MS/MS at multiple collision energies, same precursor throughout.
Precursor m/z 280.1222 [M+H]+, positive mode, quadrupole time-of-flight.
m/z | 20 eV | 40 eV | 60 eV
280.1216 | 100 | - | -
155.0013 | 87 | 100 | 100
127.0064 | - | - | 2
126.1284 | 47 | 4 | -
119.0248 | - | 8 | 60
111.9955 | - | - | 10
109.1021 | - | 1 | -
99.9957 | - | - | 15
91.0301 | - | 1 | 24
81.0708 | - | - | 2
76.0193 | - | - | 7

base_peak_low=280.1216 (C14H19ClN3O+); base_peak_high=155.0013 (C6H4ClN2O+)
Fragments: 155.0013 C6H4ClN2O+, 126.1284 C8H16N+, 119.0248 C6H3N2O+
Formula: C14H18ClN3O
Smiles: O=C(Nc1cncc(Cl)c1)N1CCC2(CCCC2)C1
